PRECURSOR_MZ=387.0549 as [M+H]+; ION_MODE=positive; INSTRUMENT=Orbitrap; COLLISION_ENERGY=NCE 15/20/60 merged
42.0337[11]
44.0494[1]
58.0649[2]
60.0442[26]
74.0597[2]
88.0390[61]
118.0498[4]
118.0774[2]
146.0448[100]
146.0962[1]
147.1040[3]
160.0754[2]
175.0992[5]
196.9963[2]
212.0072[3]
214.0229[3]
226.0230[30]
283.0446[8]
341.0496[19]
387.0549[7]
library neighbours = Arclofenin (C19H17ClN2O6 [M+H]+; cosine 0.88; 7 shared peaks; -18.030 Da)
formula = C15H19BrN2O5
neutral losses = CH2O2 (formic acid (or H2O + CO)) to 341.0496
groups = carboxylic acid; amide; tertiary amine; benzene ring; aryl bromide
name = Mebrofenin
smiles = Cc1cc(C)c(NC(=O)CN(CC(=O)O)CC(=O)O)c(C)c1Br
